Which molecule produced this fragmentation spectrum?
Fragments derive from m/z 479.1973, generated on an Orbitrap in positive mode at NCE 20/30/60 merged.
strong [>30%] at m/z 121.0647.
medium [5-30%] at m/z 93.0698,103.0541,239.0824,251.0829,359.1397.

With [M+H]+ as the ion type, we get M = 479.1973 - 1.0073 = 478.1900.
Candidates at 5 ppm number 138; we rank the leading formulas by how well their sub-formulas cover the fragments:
C23H26N8O2S +0.2 ppm, 100%
C24H31ClF4O3 +0.5 ppm, 100%
C27H27FN2O5 -0.8 ppm, 100%
C23H31F4O4P +0.9 ppm, 100%
C30H26N2O4 +1.6 ppm, 100%
Candidate C30H26N2O4 preferred (+1.6 ppm, RDBE 19); candidates such as C23H26N8O2S achieve the same coverage only with more heteroatom kinds.
Identify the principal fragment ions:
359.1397 C22H19N2O3+, loss of C8H8O
251.0829 C15H11N2O2+, loss of C15H16O2
239.0824 C14H11N2O2+, loss of C16H16O2
121.0647 C8H9O+, loss of C22H18N2O3
103.0541 C8H7+, loss of C22H20N2O4
93.0698 C7H9+, loss of C23H18N2O4
Substructure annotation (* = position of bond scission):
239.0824 *Nc1ccc(N*)c2c1C(=O)c1ccccc1C2=O
It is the C30H26N2O4 compound drawn as O=C1c2ccccc2C(=O)c2c(NCCc3ccc(O)cc3)ccc(NCCc3ccc(O)cc3)c21.
